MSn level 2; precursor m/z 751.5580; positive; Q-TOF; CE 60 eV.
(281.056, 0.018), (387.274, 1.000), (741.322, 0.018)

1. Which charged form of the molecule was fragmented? [2M+Na]+
2. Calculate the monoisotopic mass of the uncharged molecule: 364.2838
3. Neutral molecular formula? C20H36N4O2
